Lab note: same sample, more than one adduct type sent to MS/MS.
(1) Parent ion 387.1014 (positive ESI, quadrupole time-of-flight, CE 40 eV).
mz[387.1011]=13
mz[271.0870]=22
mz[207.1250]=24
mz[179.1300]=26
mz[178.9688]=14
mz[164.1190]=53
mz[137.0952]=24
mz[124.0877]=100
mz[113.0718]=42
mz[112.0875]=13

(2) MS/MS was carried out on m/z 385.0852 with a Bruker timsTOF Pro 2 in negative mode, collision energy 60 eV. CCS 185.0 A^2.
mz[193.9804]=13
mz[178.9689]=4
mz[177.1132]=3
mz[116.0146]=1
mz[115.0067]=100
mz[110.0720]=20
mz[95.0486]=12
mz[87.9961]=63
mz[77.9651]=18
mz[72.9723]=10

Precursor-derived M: 386.0941 from 387.1014 as [M+H]+; 386.0925 from 385.0852 as [M-H]-.
Which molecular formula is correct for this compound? C14H19ClN6O3S
Main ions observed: from the [M+H]+ precursor, 179.1300 C9H15N4+, 178.9688 C4H4ClN2O2S+, 164.1190 C9H14N3+, 124.0877 C6H10N3+, 113.0718 C5H9N2O+
Inferred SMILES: O=S(=O)(NC1CCCN(c2cc(C)nn2C)C1=O)c1c(Cl)cnn1C
